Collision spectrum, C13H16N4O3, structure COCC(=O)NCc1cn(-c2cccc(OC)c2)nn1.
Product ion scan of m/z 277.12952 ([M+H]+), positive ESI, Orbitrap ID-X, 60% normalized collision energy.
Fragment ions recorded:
# mass	I(rel) (%)
90.04607	6
95.04882	11
103.05393	19
117.05703	100
130.06496	17
145.05209	36
146.05985	5
160.07561	9
